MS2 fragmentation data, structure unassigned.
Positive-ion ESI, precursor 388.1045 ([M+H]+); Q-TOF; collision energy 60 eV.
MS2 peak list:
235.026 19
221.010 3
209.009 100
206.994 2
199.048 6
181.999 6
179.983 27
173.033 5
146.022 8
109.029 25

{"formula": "C17H17ClF3N3O2", "smiles": "Cc1ccc(C(=O)NC2CCN(c3ncc(C(F)(F)F)cc3Cl)CC2)o1"}
